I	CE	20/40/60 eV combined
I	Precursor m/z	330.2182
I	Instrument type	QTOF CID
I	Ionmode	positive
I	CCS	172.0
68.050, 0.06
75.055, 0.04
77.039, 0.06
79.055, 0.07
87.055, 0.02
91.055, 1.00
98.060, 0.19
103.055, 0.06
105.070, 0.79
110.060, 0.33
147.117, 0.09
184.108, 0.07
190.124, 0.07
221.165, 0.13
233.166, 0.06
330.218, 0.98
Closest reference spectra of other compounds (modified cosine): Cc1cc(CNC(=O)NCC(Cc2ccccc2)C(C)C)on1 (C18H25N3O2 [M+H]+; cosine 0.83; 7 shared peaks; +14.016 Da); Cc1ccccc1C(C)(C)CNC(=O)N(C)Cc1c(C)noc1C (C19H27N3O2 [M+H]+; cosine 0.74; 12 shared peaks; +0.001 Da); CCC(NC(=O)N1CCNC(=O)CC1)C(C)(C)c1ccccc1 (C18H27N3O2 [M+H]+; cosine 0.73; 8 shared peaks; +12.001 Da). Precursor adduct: [M+H]+. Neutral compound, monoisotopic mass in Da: 329.2103. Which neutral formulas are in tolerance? C19H27N3O2 (+1.8 ppm), C9H25F2N9O2 (+3.0 ppm), C14H25F2N7 (-9.2 ppm); 20 CHNOPSFCl formulas within 10 ppm. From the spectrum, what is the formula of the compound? C19H27N3O2. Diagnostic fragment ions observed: 77.039 = phenyl. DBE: 8. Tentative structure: Cc1noc(C)c1CN(C)C(=O)NC(C)C(C)(C)c1ccccc1.
